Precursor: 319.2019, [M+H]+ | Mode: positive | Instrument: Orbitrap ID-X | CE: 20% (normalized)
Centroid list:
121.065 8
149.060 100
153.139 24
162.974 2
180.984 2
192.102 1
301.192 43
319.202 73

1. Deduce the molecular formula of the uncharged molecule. C18H26N2O3
2. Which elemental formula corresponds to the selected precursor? C18H27N2O3+
3. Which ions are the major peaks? 301.192 C18H25N2O2+; 153.139 C9H17N2+; 149.060 C9H9O2+
4. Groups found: amide, alcohol, tertiary amine, benzene ring, piperazine
5. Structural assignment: CCOc1ccccc1C(=O)N1CCN(CC(O)C2CC2)CC1
